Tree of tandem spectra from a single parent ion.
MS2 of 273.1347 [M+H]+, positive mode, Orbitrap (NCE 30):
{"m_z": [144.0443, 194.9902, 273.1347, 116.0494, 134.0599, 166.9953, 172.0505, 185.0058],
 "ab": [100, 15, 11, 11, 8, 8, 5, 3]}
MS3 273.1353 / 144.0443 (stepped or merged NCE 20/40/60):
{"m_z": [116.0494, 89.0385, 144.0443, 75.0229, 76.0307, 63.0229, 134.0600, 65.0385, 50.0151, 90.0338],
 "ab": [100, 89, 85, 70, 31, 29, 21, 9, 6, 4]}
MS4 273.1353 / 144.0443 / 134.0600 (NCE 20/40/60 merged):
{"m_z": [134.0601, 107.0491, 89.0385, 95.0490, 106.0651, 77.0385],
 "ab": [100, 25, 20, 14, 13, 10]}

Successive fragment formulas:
C14H17N4O2+, minus C5H11N3O gives C9H6NO+
What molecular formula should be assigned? C14H16N4O2. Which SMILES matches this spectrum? O=C(c1cccc(-n2ccnn2)c1)N1CCC(OC)C1.
